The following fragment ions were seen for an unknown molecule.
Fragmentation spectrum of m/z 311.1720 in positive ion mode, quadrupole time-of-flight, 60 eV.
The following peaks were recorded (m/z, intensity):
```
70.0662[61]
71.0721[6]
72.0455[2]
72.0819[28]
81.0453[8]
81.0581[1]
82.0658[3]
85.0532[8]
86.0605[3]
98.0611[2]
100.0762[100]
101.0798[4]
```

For [M+H]+ the neutral molecule weighs 311.1720 - 1.0073 = 310.1647.
24 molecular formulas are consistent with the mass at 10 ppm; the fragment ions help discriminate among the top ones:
C14H22N4O4 +2.0 ppm, 98%
C12H19FN8O -6.0 ppm, 98%
C14H22F4N2O -6.8 ppm, 98%
C9H20F2N8O2 -9.7 ppm, 98%
Coverage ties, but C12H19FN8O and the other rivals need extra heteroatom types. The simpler C14H22N4O4 is right (+2.0 ppm; RDBE 6).
So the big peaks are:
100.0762 C5H10NO+, loss of C9H13N3O3; methylene-morpholinium
81.0453 C4H5N2+, loss of C10H18N2O4
72.0819 C4H10N+, loss of C10H13N3O4
70.0662 C4H8N+, loss of C10H15N3O4
Substructures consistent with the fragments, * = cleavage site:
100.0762 *C1CN(C)CCO1
72.0819 *CCN(C)C*
70.0662 *CCN(C)C*
ID: c1(CC)noc(COC2CN(C(=O)C3CN(C)CCO3)C2)n1  FORMULA: C14H22N4O4
